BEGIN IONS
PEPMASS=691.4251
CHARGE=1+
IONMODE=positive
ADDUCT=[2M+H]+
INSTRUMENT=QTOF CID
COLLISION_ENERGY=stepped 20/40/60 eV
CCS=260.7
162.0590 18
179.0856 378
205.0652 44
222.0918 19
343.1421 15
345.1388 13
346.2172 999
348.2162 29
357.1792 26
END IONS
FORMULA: C16H31N3O3S
GROUPS: sulfonamide; urea; piperidine
SMILES: CC(CC1CCCCC1)NC(=O)N1CCC(CS(N)(=O)=O)CC1
NAME: N-[(2R)-1-cyclohexylpropan-2-yl]-4-(sulfamoylmethyl)piperidine-1-carboxamide
